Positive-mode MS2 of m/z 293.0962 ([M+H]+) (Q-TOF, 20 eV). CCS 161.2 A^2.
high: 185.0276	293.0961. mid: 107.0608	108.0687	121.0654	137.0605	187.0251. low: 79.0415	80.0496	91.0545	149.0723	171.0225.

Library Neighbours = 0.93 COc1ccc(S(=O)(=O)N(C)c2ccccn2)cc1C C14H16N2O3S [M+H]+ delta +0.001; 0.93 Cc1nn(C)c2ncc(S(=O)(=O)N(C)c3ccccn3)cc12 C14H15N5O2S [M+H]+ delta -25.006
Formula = C14H16N2O3S
Fragments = 185.0276 C8H9O3S+, 121.0654 C8H9O+, 108.0687 C6H8N2+, 107.0608 C6H7N2+, 80.0496 C5H6N+
Smiles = COc1ccc(S(=O)(=O)N(C)c2ccccn2)c(C)c1
Name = 4-methoxy-N,2-dimethyl-N-(pyridin-2-yl)benzene-1-sulfonamide
